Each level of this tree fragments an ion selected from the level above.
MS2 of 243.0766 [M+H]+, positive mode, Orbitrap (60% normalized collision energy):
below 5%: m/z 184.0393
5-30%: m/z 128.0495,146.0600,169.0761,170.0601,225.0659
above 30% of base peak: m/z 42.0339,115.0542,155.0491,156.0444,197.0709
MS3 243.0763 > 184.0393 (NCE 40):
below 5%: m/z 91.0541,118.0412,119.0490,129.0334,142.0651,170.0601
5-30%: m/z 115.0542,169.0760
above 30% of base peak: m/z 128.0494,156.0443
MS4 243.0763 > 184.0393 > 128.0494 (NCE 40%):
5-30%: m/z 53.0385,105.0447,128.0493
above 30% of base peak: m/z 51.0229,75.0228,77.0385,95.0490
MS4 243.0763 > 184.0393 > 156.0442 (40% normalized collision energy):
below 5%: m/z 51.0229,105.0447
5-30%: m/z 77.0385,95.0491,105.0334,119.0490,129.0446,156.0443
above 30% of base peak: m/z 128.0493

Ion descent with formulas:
C13H11N2O3+ -(C2H5NO)-> C11H6NO2+ -(C2O2)-> C9H6N+
C13H11N2O3+ -(C2H5NO)-> C11H6NO2+ -(CO)-> C10H6NO+
Which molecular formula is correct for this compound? C13H10N2O3
Enter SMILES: Cn1cc(C(=O)O)c(-c2coc3ccccc23)n1
